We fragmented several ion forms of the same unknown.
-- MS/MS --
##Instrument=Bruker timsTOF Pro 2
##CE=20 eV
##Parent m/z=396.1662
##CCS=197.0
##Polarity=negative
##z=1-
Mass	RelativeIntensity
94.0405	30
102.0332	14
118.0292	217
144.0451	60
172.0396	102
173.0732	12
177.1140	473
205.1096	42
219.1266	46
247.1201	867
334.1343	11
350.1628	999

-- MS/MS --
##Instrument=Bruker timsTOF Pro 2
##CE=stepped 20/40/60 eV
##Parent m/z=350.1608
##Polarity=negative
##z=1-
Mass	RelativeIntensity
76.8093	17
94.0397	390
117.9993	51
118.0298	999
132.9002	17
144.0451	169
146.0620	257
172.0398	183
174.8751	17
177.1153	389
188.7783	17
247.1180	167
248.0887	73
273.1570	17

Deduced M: 351.1680 from 396.1662 as [M+HCOO]-, 351.1681 from 350.1608 as [M-H]-.
From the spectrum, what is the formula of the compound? C19H21N5O2. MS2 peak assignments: from the [M+HCOO]- precursor, 350.1628 C19H20N5O2-; 247.1201 C12H15N4O2-; 177.1140 C9H13N4-; 172.0396 C10H6NO2-; 118.0292 C7H4NO-. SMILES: C1CC(Nc2cccnn2)CCN1C(=O)C(C)Oc1ccccc1C#N. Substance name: 2-[(1-oxo-1-{4-[(pyridazin-3-yl)amino]piperidin-1-yl}propan-2-yl)oxy]benzonitrile.
